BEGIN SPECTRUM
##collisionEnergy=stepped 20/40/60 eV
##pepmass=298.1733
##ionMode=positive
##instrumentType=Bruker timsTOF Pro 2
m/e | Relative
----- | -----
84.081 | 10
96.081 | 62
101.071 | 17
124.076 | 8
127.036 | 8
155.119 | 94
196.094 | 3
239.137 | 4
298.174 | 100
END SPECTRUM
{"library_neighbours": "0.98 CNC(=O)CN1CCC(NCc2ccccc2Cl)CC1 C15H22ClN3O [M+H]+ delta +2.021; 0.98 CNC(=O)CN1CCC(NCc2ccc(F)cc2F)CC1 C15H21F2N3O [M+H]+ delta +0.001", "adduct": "[M+H]+", "formula": "C15H21F2N3O", "precursor_ion": "C15H22F2N3O+", "fragments": "239.137 C13H17F2N2+, 196.094 C11H12F2N+, 155.119 C8H15N2O+, 127.036 C7H5F2+, 124.076 C7H10NO+, 101.071 C4H9N2O+, 96.081 C6H10N+, 84.081 C5H10N+", "groups": "amide, secondary amine, tertiary amine, benzene ring, piperidine, aryl fluoride", "smiles": "CNC(=O)CN1CCC(NCc2c(F)cccc2F)CC1"}
